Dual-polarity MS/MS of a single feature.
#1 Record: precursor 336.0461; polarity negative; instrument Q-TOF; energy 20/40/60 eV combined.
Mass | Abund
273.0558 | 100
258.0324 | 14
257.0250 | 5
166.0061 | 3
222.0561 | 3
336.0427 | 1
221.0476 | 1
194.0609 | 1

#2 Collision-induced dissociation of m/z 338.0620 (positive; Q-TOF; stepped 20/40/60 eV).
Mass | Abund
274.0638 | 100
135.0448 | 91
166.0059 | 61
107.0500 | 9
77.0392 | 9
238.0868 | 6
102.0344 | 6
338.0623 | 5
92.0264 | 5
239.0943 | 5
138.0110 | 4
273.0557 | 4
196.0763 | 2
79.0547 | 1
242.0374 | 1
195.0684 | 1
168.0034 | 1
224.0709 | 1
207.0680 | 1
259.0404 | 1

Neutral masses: 337.0534 from 336.0461 as [M-H]-; 337.0547 from 338.0620 as [M+H]+.
- Formula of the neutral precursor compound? C16H16ClNO3S
- Fragmentation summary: from the [M-H]- precursor, 258.0324 C14H9ClNO2-, 166.0061 C8H5ClNO-
- Structure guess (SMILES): COc1ccc(C(=O)Nc2ccc(Cl)c(CS(C)=O)c2)cc1
